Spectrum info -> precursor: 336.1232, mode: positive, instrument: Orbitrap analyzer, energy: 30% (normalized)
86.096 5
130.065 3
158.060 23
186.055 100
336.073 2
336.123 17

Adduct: [M+H]+. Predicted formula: C20H17NO4. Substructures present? ester; ketone; benzene ring; pyridine. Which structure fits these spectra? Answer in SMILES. Cc1ccc(C(=O)COC(=O)c2cc(=O)[nH]c3ccc(C)cc23)cc1. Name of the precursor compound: 2-(4-methylphenyl)-2-oxoethyl 2-hydroxy-6-methyl-4-quinolinecarboxylate.
